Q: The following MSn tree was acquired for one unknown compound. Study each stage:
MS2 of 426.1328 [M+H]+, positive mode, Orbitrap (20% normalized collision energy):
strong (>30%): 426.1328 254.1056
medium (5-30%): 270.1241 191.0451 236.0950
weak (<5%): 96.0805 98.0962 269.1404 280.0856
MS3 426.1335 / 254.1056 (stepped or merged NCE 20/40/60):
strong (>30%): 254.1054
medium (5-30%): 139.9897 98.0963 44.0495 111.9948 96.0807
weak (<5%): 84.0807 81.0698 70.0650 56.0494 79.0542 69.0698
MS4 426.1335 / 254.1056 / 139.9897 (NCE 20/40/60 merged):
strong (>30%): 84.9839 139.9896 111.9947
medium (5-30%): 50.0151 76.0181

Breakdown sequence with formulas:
C21H21ClN5O3+, minus C9H4N2O2 gives C12H17ClN3O+, minus C6H14N2 gives C6H3ClNO+
Formula	C21H20ClN5O3
Smiles	O=C(NCC1CCCN(C(=O)c2n[nH]c3ccccc3c2=O)C1)c1ccncc1Cl
